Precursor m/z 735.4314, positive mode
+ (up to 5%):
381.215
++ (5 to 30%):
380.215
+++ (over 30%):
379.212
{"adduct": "[2M+Na]+", "formula": "C20H28N4O2", "instrument": "Bruker timsTOF Pro 2", "collision_energy": "20 eV", "ccs": "280.5"}
